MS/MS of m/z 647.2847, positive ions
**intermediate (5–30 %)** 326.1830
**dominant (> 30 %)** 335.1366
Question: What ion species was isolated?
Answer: [2M+Na]+
Question: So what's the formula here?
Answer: C18H20N2O3
Question: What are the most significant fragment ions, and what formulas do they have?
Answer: 335.1366 C18H20N2NaO3+
Question: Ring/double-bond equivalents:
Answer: 10
Question: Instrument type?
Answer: Bruker timsTOF Pro 2
Question: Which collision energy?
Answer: 20/40/60 eV combined
Question: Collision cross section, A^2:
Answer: 247.4
